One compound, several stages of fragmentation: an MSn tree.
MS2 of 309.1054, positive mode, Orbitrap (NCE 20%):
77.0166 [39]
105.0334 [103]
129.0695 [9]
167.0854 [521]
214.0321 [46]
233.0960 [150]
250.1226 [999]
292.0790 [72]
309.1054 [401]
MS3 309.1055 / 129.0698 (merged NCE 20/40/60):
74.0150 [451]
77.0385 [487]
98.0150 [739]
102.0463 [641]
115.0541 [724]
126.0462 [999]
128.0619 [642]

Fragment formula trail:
C18H17N2OS+, minus C8H8N2OS gives C10H9+
1. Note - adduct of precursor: [M+H]+
2. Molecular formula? C18H16N2OS
3. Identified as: 4-Methyl-5-benzoyl-6-phenyl-3,6-dihydropyrimidine-2(1H)-thione
4. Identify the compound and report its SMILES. CC1=C(C(=O)c2ccccc2)C(c2ccccc2)NC(=S)N1
